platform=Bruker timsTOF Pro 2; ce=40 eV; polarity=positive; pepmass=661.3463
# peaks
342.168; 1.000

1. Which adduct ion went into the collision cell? [2M+Na]+
2. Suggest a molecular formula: C18H25NO4
